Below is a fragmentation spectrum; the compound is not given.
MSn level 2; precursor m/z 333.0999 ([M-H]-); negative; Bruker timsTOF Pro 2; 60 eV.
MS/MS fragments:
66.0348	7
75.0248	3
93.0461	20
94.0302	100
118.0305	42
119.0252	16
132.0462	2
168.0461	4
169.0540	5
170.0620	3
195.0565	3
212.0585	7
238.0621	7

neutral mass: 334.1066
precursor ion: C18H13N4O3-
fragments: 119.0252 C6H3N2O-, 118.0305 C7H4NO-, 94.0302 C5H4NO-, 93.0461 C5H5N2-, 66.0348 C4H4N-
formula: C18H14N4O3
rdbe: 14
groups: amide; benzene ring; pyridine
name: 2-oxo-N-{4-[(pyridin-3-yl)carbamoyl]phenyl}-1,2-dihydropyridine-4-carboxamide
smiles: O=C(Nc1cccnc1)c1ccc(NC(=O)c2cc[nH]c(=O)c2)cc1
